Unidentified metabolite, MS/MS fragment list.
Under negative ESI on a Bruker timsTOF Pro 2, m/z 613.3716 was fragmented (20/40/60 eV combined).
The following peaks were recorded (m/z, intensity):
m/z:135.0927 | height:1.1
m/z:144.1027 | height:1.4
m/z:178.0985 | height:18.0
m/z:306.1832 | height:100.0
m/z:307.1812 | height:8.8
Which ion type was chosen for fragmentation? [2M-H]-. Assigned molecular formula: C16H25N3O3. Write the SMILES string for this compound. CCC(CC)(CNC(=O)C1CCc2cnc(C)n2C1)C(=O)O.
